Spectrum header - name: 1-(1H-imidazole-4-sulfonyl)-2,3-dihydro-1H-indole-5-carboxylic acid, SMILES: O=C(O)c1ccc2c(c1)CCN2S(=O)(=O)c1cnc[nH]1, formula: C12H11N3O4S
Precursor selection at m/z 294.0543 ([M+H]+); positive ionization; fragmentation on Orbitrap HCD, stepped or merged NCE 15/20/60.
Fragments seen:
91.0539 : 3
118.0649 : 61
119.0729 : 21
144.0443 : 15
146.0600 : 5
162.0550 : 36
163.0627 : 100
250.0645 : 10
276.0438 : 11
294.0546 : 14
